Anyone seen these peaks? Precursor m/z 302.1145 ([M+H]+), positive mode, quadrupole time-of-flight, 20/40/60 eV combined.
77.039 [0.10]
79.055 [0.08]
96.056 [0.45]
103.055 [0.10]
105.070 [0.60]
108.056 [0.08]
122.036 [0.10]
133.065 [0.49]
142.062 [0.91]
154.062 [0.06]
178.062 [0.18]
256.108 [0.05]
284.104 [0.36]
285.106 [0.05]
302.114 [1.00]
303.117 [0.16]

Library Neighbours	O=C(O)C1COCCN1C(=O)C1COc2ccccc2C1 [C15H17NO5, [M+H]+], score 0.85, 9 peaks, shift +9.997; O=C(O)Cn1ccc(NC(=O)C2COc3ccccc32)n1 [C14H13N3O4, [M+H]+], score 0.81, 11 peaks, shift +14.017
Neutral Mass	301.1063
Candidate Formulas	C15H21ClFNS (+1.7 ppm), C15H15N3O4 (+3.2 ppm), C7H20ClN7O2S (-5.1 ppm), C12H19N3O4S (-8.0 ppm), C9H24N3O2PS2 (+8.2 ppm); 39 CHNOPSFCl formulas within 10 ppm
Formula	C15H15N3O4
Precursor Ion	C15H16N3O4+
Diagnostic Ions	77.039 = phenyl
Smiles	O=C(O)Cn1ccc(NC(=O)C2COc3ccccc3C2)n1
Name	2-[3-(3,4-dihydro-2H-1-benzopyran-3-amido)-1H-pyrazol-1-yl]acetic acid
